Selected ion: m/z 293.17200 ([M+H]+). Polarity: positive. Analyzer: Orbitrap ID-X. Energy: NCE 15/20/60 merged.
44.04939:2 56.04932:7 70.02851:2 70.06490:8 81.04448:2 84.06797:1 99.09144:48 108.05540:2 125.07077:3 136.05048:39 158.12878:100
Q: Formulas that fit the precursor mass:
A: C13H20N6O2 (-0.2 ppm), C8H21ClN10 (+2.8 ppm), C8H20F4N6O (+4.3 ppm), C12H24N2O6 (+4.4 ppm), C18H25FS (-4.7 ppm); 9 CHNOPSFCl formulas within 5 ppm
Q: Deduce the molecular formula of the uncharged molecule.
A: C13H20N6O2
Q: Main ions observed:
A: 158.12878 C7H16N3O+; 136.05048 C6H6N3O+; 99.09144 C5H11N2+; 70.06490 C4H8N+; 56.04932 C3H6N+
Q: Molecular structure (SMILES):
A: CNC(=O)CN1CCN(C(=O)Nc2ccnnc2C)CC1
